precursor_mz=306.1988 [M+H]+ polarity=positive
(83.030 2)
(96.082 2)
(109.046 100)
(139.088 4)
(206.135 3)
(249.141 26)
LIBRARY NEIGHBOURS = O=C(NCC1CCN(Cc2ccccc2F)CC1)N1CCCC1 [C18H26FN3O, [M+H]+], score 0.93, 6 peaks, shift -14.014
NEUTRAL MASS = 305.1903
FORMULA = C17H24FN3O
PRECURSOR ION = C17H25FN3O+
DIAGNOSTIC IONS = 109.046 = fluorobenzyl
SMILES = O=C(NCC1CCN(Cc2ccccc2F)CC1)N1CCC1
NAME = N-({1-[(2-fluorophenyl)methyl]piperidin-4-yl}methyl)azetidine-1-carboxamide
INSTRUMENT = Bruker timsTOF Pro 2
COLLISION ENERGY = 40 eV
CCS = 170.0
